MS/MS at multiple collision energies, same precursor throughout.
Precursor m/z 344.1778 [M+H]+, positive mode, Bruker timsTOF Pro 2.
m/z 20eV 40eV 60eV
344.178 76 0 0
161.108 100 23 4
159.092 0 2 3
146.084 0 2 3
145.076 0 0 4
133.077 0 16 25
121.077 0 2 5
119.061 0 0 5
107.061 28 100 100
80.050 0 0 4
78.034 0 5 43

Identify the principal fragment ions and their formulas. 133.077 C8H9N2+, 78.034 C5H4N+
Formula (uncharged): C19H22FN3O2
SMILES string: CN(C(=O)COc1ccccc1F)C1CCN(c2ccccn2)CC1
Identity: 2-(2-fluorophenoxy)-N-methyl-N-[1-(pyridin-2-yl)piperidin-4-yl]acetamide
